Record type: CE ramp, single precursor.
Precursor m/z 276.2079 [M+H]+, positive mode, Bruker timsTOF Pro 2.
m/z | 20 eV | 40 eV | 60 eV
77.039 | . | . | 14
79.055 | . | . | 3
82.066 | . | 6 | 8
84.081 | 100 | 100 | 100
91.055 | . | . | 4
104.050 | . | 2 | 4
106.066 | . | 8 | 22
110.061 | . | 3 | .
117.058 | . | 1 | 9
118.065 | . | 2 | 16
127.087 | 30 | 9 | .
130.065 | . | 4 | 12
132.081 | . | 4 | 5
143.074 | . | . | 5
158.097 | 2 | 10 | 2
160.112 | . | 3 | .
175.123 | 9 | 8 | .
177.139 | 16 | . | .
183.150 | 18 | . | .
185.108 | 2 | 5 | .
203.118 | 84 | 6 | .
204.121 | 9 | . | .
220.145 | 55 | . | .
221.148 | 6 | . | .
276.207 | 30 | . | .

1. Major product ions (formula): 220.145 C12H18N3O+, 203.118 C12H15N2O+, 183.150 C10H19N2O+, 177.139 C11H17N2+, 158.097 C11H12N+, 130.065 C9H8N+, 127.087 C6H11N2O+, 118.065 C8H8N+
2. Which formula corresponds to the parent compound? C16H25N3O
3. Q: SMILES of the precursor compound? CC(C)(C)NC(=O)N1CCCC(Nc2ccccc2)C1
